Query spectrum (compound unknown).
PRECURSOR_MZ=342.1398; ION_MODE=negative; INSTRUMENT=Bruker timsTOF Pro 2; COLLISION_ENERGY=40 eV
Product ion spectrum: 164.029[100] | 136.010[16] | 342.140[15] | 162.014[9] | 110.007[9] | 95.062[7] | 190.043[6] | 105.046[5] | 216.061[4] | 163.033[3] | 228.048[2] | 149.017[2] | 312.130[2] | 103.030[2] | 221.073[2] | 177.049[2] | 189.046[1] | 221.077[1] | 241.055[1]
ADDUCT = [M-H]-
FORMULA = C17H21N5OS
SMILES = CCn1cc(C2OCCCC2Nc2ncnc3sc(C)cc23)cn1
